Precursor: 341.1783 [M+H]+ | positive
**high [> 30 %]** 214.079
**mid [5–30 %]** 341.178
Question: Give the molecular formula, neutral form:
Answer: C16H22F2N4O2
Question: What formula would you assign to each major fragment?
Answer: 214.079 C9H10F2N3O+
Question: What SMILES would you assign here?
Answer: CC1CC(C(F)F)n2ncc(C(=O)N3CCOC4CCCC43)c2N1
Question: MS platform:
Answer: Orbitrap ID-X
Question: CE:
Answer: 20% (normalized)
